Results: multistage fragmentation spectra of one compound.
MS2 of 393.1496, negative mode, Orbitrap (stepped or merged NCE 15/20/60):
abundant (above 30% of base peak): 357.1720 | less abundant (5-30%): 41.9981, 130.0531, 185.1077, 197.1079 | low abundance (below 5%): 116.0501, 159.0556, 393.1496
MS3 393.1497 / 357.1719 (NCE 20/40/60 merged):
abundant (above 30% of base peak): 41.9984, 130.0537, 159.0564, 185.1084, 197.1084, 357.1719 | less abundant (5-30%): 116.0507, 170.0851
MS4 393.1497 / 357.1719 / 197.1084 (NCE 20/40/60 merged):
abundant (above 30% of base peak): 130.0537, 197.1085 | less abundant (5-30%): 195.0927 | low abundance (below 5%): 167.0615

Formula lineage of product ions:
C22H22ClN4O-, minus ClH gives C22H21N4O-, minus C9H8N2O gives C13H13N2-
adduct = [M+Cl]-
formula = C22H22N4O
smiles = Cc1cc(C#N)ccc1C(=O)N1CCC(Cc2nc3ccccc3[nH]2)CC1
name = 4-{4-[(1H-1,3-benzodiazol-2-yl)methyl]piperidine-1-carbonyl}-3-methylbenzonitrile
